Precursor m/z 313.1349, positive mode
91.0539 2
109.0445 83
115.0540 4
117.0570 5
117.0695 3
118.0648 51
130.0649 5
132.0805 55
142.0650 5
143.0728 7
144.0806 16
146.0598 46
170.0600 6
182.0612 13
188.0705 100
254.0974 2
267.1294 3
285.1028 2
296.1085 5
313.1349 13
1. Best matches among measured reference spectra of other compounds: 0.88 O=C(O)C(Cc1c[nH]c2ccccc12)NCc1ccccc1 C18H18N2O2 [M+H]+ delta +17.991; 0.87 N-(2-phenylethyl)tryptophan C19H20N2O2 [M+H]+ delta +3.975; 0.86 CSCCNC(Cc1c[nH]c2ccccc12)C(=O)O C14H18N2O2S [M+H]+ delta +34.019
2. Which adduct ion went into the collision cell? [M+H]+
3. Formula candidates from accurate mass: C18H17FN2O2 (+0.7 ppm), C10H18F6N2O2 (+1.2 ppm), C15H18F2N2O3 (-3.0 ppm), C16H22FO3P (-4.6 ppm); 21 CHNOPSFCl formulas within 5 ppm
4. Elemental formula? C18H17FN2O2
5. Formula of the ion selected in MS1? C18H18FN2O2+
6. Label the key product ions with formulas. 188.0705 C11H10NO2+; 132.0805 C9H10N+; 109.0445 C7H6F+
7. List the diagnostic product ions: 130.0649 = indolylmethyl (quinolinium); 109.0445 = fluorobenzyl
8. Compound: N-(2-fluorobenzyl)tryptophan
9. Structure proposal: O=C(O)C(Cc1c[nH]c2ccccc12)NCc1ccccc1F
10. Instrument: Orbitrap ID-X
11. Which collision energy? merged NCE 20/30/60
